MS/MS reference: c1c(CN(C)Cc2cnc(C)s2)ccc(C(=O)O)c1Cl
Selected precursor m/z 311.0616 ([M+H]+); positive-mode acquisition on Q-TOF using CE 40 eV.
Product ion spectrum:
70.996 (114) 100.022 (206) 112.022 (1000) 141.011 (370) 169.005 (793) 212.048 (61)
Collision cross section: 158.0
